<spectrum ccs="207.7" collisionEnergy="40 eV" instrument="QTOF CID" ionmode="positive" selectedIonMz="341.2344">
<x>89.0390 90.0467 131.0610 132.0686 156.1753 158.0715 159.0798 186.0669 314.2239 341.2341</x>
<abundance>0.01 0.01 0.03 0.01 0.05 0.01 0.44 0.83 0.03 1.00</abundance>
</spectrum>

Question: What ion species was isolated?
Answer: [M+H]+
Question: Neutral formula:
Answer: C20H28N4O
Question: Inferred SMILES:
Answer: CC(C)CCC1CCN(C(=O)Cc2ccc(-n3cnnc3)cc2)CC1
